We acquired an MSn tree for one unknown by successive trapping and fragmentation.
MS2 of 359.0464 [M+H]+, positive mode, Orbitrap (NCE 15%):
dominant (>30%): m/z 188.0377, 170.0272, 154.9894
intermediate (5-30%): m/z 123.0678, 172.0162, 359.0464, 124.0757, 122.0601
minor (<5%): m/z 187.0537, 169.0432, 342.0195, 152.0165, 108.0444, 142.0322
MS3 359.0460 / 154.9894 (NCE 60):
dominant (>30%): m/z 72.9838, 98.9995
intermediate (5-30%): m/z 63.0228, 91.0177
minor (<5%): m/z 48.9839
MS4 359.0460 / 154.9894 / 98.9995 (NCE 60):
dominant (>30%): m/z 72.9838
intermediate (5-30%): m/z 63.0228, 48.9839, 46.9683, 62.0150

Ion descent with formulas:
C14H16ClN2O5S+, minus C7H12N2O3S gives C7H4ClO2+, minus C2O2 gives C5H4Cl+
FORMULA: C14H15ClN2O5S
SMILES: C(=O)(c1ccc(Cl)c(O)c1)N1CC2(C1)C(C(N)=O)CCS2(=O)=O
NAME: 2-(4-chloro-3-hydroxybenzoyl)-5,5-dioxo-5lambda6-thia-2-azaspiro[3.4]octane-8-carboxamide
